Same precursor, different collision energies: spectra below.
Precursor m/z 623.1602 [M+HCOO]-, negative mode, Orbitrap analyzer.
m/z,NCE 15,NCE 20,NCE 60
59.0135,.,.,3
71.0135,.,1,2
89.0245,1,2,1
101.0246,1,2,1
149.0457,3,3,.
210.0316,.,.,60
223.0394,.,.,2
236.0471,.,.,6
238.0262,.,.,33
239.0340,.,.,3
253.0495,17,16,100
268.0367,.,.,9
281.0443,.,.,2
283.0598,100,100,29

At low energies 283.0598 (C16H11O5-) dominates the spectrum; 253.0495 (C15H9O4-) does so at high energies.
Q: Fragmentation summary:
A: 283.0598 C16H11O5-, 253.0495 C15H9O4-, 238.0262 C14H6O4-
Q: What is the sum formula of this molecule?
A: C27H30O14
Q: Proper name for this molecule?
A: damnacanthol-3-O-beta-primeveroside
Q: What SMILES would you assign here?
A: O=C1c2ccccc2C(=O)c2c1cc(OC1OC(COC3OCC(O)C(O)C3O)C(O)C(O)C1O)c(CO)c2OC
Q: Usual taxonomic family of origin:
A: Rubiaceae
